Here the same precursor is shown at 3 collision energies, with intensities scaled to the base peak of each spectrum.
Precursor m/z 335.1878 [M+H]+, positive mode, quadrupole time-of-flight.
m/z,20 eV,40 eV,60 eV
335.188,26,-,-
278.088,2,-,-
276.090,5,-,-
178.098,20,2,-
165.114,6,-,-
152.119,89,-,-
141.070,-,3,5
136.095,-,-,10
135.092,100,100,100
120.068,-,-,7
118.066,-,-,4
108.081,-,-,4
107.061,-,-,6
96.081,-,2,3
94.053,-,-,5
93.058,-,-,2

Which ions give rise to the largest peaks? 178.098 C9H12N3O+, 152.119 C8H14N3+, 135.092 C8H11N2+
Write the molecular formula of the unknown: C20H22N4O
Give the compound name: 3-({5H,6H,7H,8H-imidazo[1,2-a]pyridin-2-yl}methyl)-1-[(naphthalen-2-yl)methyl]urea
Structure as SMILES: c1cccc2cc(CNC(=O)NCc3cn4c(n3)CCCC4)ccc12
